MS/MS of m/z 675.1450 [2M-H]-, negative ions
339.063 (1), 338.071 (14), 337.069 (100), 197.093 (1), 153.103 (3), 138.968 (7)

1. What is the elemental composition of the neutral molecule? C15H18N2O3S2
2. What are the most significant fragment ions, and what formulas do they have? 138.968 C6H3S2-
3. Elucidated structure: O=C(O)CCCN1CCN(C(=O)c2cc3sccc3s2)CC1
4. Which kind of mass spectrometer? Bruker timsTOF Pro 2
5. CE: stepped 20/40/60 eV
6. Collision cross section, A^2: 248.6
